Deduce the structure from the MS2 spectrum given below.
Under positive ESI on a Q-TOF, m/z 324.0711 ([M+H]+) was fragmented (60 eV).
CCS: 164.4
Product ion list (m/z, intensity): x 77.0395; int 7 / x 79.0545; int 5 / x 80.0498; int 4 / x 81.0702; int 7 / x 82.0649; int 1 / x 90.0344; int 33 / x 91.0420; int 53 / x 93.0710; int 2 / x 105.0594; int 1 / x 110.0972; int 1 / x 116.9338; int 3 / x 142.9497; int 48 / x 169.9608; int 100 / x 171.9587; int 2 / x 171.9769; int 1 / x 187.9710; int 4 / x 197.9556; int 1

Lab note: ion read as [M+H]+, so M = 324.0711 - 1.0073 = 323.0638 Da.
The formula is C14H18BrN3O (+1.5 ppm, RDBE 7).
Formulas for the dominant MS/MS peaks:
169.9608 C6H5BrN+, loss of C8H14N2O
91.0420 C6H5N+, loss of C8H14BrN2O
90.0344 C6H4N+, loss of C8H15BrN2O
81.0702 C6H9+, loss of C8H10BrN3O
77.0395 C6H5+, loss of C8H14BrN3O
Fragment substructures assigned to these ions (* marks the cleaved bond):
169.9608 *c1nc(C)ccc1Br
91.0420 *c1ccc(C)nc1*
90.0344 *c1ccc(C)nc1*
The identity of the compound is Cc1ccc(Br)c(C(=O)N2CC(N)C3(CCC3)C2)n1, formula C14H18BrN3O.
